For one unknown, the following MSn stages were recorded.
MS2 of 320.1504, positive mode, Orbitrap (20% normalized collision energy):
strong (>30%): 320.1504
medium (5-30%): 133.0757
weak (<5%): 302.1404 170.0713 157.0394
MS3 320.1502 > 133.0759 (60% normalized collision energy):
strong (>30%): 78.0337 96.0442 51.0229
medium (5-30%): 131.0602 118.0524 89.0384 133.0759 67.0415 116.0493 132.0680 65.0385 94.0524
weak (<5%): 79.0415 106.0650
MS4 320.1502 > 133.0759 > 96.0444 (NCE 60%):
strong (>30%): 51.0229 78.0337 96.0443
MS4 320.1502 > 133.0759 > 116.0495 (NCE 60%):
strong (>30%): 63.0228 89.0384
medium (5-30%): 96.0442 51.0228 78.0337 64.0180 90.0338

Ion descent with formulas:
C18H18N5O+ -(C10H9N3O)-> C8H9N2+ -(H3N)-> C8H6N+
ADDUCT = [M+H]+
FORMULA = C18H17N5O
SMILES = CN(C(=O)c1ccc2nccnc2c1)C1CN(c2ccccn2)C1
